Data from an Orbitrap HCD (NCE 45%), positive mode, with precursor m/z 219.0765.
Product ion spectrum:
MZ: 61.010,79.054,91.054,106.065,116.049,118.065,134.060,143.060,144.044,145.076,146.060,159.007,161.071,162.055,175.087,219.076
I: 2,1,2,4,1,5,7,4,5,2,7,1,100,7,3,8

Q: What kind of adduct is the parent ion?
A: [M+H]+
Q: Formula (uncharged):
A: C11H10N2O3
Q: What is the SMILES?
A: Cc1cccc2c(=O)n(CC(=O)O)cnc12
